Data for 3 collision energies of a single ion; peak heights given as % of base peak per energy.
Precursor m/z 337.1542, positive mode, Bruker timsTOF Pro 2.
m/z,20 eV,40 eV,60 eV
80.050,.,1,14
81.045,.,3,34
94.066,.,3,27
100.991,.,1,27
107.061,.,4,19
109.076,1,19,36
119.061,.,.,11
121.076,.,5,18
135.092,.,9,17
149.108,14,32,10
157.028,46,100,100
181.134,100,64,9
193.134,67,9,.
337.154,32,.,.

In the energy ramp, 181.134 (C10H17N2O+) starts as the base peak and 157.028 (C5H6ClN4+) ends as it.
- How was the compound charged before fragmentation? [M+H]+
- Major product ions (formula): 193.134 C11H17N2O+; 181.134 C10H17N2O+; 157.028 C5H6ClN4+; 149.108 C9H13N2+; 135.092 C8H11N2+; 121.076 C7H9N2+; 119.061 C7H7N2+; 109.076 C6H9N2+
- Molecular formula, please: C15H21ClN6O
- Suggested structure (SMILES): CCn1cc(C2OCCCC2CNc2ncnc(N)c2Cl)cn1
